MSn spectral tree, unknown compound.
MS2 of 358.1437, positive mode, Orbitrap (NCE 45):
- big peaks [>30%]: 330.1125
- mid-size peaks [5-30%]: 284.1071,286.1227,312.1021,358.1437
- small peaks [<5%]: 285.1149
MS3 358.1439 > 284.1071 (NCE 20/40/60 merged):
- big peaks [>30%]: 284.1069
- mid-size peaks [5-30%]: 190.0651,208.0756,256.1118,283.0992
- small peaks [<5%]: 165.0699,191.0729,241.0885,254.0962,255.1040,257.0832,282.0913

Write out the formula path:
C23H20NO3+ -(C3H6O2)-> C20H14NO+
Adduct: [M+H]+
Formula: C23H19NO3
Smiles: c12ccccc1c1c(CC(=O)OCC)cc(-c3ccccc3O)nc1cc2
